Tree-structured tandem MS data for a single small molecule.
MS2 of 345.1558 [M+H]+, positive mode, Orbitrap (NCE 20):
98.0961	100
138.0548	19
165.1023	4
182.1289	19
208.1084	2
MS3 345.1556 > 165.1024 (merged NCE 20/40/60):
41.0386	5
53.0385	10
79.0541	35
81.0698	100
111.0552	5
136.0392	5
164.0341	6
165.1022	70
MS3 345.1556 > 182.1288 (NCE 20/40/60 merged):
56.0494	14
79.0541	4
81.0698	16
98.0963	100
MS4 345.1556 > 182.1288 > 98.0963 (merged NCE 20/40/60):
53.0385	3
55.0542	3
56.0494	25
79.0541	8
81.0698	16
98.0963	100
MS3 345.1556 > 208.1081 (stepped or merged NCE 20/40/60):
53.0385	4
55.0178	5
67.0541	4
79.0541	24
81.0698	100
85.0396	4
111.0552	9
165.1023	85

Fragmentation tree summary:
C17H21N4O4+ -(C8H8N2O3)-> C9H13N2O+
C17H21N4O4+ -(C8H5NO3)-> C9H16N3O+ -(C3H4N2O)-> C6H12N+
C17H21N4O4+ -(C7H7NO2)-> C10H14N3O2+
formula	C17H20N4O4
smiles	Cc1noc(C2(NC(=O)Nc3ccc4c(c3)OCO4)CCCCC2)n1
